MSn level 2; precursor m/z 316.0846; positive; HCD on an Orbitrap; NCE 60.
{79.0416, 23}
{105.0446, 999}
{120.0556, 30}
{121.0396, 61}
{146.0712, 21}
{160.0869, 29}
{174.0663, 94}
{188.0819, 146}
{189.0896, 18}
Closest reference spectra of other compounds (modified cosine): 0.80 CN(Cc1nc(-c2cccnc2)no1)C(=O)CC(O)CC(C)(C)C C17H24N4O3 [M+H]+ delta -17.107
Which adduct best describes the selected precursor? [M+H]+
Molecular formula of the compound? C16H14ClN3O2
Give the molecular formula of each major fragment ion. 188.0819 C10H10N3O+, 174.0663 C9H8N3O+, 120.0556 C6H6N3+
Rings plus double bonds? 11
Connectivity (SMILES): CC(C)(Oc1ccc(Cl)cc1)c1nc(-c2ccncc2)no1
